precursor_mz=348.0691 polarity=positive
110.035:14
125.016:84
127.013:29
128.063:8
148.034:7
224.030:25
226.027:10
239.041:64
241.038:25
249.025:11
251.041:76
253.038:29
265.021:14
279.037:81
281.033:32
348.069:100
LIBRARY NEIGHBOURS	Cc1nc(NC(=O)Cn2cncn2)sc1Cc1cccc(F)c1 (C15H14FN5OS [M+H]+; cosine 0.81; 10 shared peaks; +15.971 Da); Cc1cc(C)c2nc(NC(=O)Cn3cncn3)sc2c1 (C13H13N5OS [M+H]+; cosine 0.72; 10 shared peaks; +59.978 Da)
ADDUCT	[M+H]+
FORMULA	C15H14ClN5OS
FRAGMENTS	279.037 C13H12ClN2OS+; 265.021 C12H10ClN2OS+; 251.041 C12H12ClN2S+; 249.025 C12H10ClN2S+; 239.041 C11H12ClN2S+; 224.030 C11H11ClNS+; 125.016 C7H6Cl+; 110.035 C4H4N3O+
DIAGNOSTIC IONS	125.016 = chlorobenzyl
SMILES	Cc1nc(NC(=O)Cn2cncn2)sc1Cc1ccccc1Cl
INSTRUMENT	Bruker timsTOF Pro 2
COLLISION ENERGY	20/40/60 eV combined
CCS	179.7
